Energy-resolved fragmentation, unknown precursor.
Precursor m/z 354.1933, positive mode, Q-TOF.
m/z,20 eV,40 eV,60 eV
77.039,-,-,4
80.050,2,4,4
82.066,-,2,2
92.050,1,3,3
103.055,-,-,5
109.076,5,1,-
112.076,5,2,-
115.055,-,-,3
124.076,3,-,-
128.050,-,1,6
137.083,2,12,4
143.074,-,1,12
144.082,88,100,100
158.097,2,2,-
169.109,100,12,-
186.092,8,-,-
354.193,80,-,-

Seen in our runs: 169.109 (C7H13N4O+) tops the low-energy scan, 144.082 (C10H10N+) tops the high-energy scan.
Question: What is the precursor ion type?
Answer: [M+H]+
Question: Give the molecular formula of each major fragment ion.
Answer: 169.109 C7H13N4O+; 144.082 C10H10N+; 143.074 C10H9N+; 137.083 C6H9N4+
Question: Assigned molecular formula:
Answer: C19H23N5O2
Question: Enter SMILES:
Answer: COC1CN(C(=O)CCc2cn(C)c3ccccc23)CC1c1c[nH]nn1
